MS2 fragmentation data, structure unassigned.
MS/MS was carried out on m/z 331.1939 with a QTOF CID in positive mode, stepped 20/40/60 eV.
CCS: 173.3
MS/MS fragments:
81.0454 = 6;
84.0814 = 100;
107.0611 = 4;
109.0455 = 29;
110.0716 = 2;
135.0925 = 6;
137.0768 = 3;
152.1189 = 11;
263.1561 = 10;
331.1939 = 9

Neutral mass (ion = [M+H]+): 331.1939 - 1.0073 = 330.1866 Da.
Formula: C18H23FN4O, +3.1 ppm, RDBE 9 (one of 28 candidates at 10 ppm).
Product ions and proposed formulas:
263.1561 C15H20FN2O+, loss of C3H4N2
109.0455 C7H6F+, loss of C11H18N4O; fluorobenzyl
84.0814 C5H10N+, loss of C13H14FN3O; tetrahydropyridinium (piperidine type)
Pretty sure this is CC(Cc1ccccc1F)NC(=O)N1CCCCC1c1cn[nH]c1 - formula checks out as C18H23FN4O.
